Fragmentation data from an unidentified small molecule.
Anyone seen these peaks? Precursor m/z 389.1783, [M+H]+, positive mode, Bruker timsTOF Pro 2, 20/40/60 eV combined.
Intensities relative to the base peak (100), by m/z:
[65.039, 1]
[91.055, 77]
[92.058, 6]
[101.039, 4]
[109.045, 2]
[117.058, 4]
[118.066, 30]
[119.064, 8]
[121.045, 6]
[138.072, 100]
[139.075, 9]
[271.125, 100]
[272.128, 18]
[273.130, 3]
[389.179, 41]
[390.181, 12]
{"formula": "C23H21FN4O", "name": "3-[2-(1H-1,3-benzodiazol-1-yl)-1-(4-fluorophenyl)ethyl]-1-benzylurea", "smiles": "O=C(NCc1ccccc1)NC(Cn1cnc2ccccc21)c1ccc(F)cc1"}
